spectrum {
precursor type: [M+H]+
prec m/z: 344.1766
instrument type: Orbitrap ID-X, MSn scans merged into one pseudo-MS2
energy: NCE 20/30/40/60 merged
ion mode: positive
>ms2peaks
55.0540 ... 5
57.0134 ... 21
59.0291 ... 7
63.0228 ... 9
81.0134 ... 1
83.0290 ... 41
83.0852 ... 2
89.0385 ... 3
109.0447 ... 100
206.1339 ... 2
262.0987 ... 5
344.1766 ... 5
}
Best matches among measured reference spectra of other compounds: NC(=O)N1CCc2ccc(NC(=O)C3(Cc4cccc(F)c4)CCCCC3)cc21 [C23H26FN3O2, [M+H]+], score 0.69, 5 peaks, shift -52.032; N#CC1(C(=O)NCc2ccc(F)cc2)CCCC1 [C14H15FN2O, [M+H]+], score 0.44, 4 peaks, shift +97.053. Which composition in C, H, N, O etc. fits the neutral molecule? C19H22FN3O2. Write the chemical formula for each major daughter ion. 262.0987 C13H13FN3O2+; 109.0447 C7H6F+; 89.0385 C7H5+; 55.0540 C4H7+. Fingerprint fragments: 109.0447 = fluorobenzyl. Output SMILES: Cn1nc(C(=O)N(Cc2ccccc2F)C2CCCCC2)ccc1=O.
